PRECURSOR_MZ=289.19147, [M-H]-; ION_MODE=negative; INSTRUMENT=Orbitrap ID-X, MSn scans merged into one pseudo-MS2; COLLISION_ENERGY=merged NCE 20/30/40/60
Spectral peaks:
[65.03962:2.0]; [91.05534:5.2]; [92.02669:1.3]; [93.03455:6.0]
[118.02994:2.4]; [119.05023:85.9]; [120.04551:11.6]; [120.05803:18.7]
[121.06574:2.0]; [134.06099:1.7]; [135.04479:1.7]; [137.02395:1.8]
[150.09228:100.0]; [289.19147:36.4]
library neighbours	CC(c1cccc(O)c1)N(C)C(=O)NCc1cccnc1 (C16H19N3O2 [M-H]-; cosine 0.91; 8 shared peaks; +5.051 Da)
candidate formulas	C12H27ClN6 (+0.6 ppm), C17H26N2O2 (-2.3 ppm), C10H23FN8O (+3.0 ppm), C10H26N8S (-4.7 ppm)
formula	C17H26N2O2
fragments	150.09228 C9H12NO-; 120.05803 C8H8O-; 119.05023 C8H7O-
rdbe	6
smiles	CC(c1cccc(O)c1)N(C)C(=O)NC1CCCCCC1
